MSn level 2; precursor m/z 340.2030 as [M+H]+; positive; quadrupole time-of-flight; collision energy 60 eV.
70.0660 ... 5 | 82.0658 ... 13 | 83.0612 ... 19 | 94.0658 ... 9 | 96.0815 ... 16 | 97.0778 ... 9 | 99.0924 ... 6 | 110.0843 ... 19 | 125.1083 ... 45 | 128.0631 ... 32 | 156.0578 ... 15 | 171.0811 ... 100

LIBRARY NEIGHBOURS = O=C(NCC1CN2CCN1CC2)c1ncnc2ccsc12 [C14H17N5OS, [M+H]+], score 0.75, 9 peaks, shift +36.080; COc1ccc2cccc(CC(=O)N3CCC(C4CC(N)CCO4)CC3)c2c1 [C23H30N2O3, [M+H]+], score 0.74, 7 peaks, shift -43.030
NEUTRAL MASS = 339.1947
FORMULA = C20H25N3O2
FRAGMENTS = 171.0811 C12H11O+; 128.0631 C10H8+; 125.1083 C7H13N2+; 110.0843 C6H10N2+; 96.0815 C6H10N+; 94.0658 C6H8N+; 83.0612 C4H7N2+; 82.0658 C5H8N+
SMILES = COc1ccc2cccc(CC(=O)NCC3CN4CCN3CC4)c2c1
